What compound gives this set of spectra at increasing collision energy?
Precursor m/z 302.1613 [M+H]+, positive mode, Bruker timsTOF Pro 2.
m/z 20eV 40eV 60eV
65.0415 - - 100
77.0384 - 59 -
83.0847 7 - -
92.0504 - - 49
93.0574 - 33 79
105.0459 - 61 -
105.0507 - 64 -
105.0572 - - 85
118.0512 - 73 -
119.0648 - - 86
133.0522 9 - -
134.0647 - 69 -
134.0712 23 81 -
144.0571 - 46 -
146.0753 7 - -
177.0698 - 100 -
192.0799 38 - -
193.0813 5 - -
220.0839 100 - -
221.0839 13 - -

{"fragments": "220.0839 C9H10N5O2+, 105.0572 C7H7N+, 93.0574 C6H7N+, 92.0504 C6H6N+, 77.0384 C6H5+", "formula": "C15H19N5O2", "smiles": "O=C(COC1CCCCC1)Nc1cccc(-c2nnn[nH]2)c1"}
